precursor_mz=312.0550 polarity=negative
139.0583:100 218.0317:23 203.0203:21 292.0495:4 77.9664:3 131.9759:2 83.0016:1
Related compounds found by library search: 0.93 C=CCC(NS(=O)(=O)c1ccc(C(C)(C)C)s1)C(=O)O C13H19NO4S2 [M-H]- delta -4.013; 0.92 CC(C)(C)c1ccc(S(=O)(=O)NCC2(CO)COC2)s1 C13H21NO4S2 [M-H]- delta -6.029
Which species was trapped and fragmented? [M-H]-
Which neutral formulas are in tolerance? C13H15NO6S (+0.9 ppm), C11H17F2NO3S2 (+1.5 ppm), C9H16F5NOS2 (+9.4 ppm), C7H15ClF3N3O5 (-9.4 ppm), C10H19NO6S2 (-9.9 ppm); 63 CHNOPSFCl formulas within 10 ppm
What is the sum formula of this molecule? C11H17F2NO3S2
What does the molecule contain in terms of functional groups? alcohol; sulfonamide; thiophene
Compound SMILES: CC(C)(C)c1ccc(S(=O)(=O)NCC(F)(F)CO)s1
Instrument: Bruker timsTOF Pro 2
Which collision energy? 40 eV
Collision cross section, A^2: 169.3
